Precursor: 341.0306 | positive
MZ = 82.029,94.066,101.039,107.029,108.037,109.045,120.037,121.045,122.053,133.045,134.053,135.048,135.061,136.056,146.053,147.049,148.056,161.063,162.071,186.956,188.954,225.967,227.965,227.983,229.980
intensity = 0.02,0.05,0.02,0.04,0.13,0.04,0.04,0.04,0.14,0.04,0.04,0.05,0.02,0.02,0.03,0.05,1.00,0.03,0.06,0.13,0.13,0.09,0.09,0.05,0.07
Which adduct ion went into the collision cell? [M+H]+. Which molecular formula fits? C14H14BrFN2O2. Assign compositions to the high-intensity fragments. 227.983 C9H8BrFN+, 225.967 C9H6BrFN+, 186.956 C7H5BrF+, 162.071 C10H9FN+, 148.056 C9H7FN+, 134.053 C9H7F+, 122.053 C8H7F+, 108.037 C7H5F+. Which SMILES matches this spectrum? Fc1ccc(C2CN(Cc3ccon3)CCO2)cc1Br. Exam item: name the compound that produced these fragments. 2-(3-bromo-4-fluorophenyl)-4-[(1,2-oxazol-3-yl)methyl]morpholine. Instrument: Bruker timsTOF Pro 2. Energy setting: 60 eV. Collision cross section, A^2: 171.0.
